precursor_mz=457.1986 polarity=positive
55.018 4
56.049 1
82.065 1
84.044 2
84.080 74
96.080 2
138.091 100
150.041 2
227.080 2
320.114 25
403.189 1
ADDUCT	[M+H]+
CANDIDATE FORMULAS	C23H33ClO7 (-0.3 ppm), C25H24N6O3 (+0.7 ppm), C22H31ClF2N4S (-2.8 ppm), C16H29F5N2O7 (+4.0 ppm), C21H38ClFO3S2 (-4.8 ppm); 104 CHNOPSFCl formulas within 5 ppm
FORMULA	C25H24N6O3
FRAGMENTS	320.114 C17H14N5O2+; 138.091 C8H12NO+; 84.080 C5H10N+
RDBE	17
SMILES	C=CC(=O)N1CCCC(n2c(=O)n(-c3ccc(Oc4ccccc4)cc3)c3c(N)ncnc32)C1
INSTRUMENT	Orbitrap ID-X
COLLISION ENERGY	45% (normalized)
